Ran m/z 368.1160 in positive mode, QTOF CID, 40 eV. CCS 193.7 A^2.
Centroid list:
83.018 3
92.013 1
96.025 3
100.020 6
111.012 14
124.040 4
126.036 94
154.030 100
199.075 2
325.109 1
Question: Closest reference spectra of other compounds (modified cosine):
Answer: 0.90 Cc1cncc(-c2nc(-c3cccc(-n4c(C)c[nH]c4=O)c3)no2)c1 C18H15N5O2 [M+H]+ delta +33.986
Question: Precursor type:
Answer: [M+H]+
Question: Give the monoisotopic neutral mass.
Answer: 367.1081
Question: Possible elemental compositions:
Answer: C18H14FN5O3 (+1.8 ppm), C8H20F3N7O2S2 (+4.2 ppm), C10H25Cl2FN5O2P (-5.4 ppm), C20H17NO6 (+8.5 ppm); 106 CHNOPSFCl formulas within 10 ppm
Question: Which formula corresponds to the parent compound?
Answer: C18H14FN5O3
Question: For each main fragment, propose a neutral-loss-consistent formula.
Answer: 126.036 C6H5FNO+; 96.025 C5H3FN+; 83.018 C4H2FN+
Question: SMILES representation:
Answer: COc1cnc(F)c(-c2nc(-c3cccc(-n4c(C)c[nH]c4=O)c3)no2)c1
